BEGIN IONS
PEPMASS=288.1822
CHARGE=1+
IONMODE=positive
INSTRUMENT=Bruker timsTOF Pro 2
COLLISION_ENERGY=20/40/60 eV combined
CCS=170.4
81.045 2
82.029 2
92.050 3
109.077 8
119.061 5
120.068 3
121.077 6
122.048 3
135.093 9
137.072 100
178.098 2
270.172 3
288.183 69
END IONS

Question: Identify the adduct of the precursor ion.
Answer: [M+H]+
Question: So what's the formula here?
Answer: C15H21N5O
Question: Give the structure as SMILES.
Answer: CCc1nn(C)cc1C(=O)NCC1CCn2ccnc2C1
